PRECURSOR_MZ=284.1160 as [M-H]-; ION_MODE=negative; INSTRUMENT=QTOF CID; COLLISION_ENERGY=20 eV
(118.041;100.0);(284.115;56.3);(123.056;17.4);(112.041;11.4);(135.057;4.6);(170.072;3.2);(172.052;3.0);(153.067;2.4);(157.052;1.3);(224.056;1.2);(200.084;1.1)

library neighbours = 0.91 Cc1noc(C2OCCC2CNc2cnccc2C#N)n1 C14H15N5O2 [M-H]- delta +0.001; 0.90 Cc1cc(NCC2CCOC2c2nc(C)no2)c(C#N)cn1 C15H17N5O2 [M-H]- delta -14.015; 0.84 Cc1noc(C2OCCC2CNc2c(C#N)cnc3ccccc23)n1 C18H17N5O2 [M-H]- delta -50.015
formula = C14H15N5O2
precursor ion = C14H14N5O2-
smiles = Cc1noc(C2OCCC2CNc2cccnc2C#N)n1
name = 3-({[(2S,3S)-2-(3-methyl-1,2,4-oxadiazol-5-yl)oxolan-3-yl]methyl}amino)pyridine-2-carbonitrile
